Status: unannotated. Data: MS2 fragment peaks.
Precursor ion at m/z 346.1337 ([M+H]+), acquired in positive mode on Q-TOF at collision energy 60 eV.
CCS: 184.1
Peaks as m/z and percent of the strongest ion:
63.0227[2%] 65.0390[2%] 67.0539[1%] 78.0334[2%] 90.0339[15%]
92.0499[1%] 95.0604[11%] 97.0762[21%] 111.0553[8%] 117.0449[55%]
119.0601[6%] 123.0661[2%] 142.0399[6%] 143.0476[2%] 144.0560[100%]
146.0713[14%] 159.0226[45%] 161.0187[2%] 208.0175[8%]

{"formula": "C16H19N5O2S", "smiles": "Cc1nn(C(C)C)c(C)c1S(=O)(=O)Nc1ccnc2cccnc12"}
